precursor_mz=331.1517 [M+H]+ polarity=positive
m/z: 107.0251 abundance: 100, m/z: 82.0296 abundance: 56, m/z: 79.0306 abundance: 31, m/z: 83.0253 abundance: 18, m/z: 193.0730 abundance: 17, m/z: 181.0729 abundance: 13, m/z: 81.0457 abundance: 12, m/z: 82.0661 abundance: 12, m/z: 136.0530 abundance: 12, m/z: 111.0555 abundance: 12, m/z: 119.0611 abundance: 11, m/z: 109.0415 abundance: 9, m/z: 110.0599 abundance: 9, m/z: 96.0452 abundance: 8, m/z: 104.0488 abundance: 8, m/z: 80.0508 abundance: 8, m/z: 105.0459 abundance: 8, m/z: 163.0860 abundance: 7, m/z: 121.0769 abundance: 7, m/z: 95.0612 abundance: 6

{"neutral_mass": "330.1440", "formula": "C15H18N6O3", "fragments": "193.0730 C8H9N4O2+, 181.0729 C7H9N4O2+, 107.0251 C5H3N2O+, 83.0253 C3H3N2O+, 82.0661 C5H8N+, 82.0296 C4H4NO+, 81.0457 C4H5N2+, 79.0306 C4H3N2+", "rdbe": "10", "groups": "nitrile; piperidine; pyrimidine", "smiles": "Cc1noc(C2CCCN(c3c(C#N)c(=O)n(C)c(=O)n3C)C2)n1", "instrument": "Bruker timsTOF Pro 2", "collision_energy": "60 eV", "ccs": "169.6"}
